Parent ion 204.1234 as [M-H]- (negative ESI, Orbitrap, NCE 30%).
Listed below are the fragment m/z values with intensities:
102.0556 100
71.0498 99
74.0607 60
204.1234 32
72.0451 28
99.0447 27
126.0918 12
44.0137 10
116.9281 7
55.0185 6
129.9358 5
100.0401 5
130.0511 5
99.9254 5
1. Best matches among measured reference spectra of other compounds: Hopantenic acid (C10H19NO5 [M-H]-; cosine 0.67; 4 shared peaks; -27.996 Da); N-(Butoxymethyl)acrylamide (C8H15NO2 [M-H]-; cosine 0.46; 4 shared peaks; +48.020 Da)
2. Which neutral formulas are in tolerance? C10H20FNS (+3.1 ppm), C9H19NO4 (-3.6 ppm)
3. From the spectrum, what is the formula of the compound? C9H19NO4
4. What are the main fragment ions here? 102.0556 C4H8NO2-; 74.0607 C3H8NO-; 71.0498 C4H7O-
5. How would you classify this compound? Lipids and lipid-like molecules > Fatty Acyls > Fatty amides
6. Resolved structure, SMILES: CC(C)(CO)C(O)C(=O)NCCCO
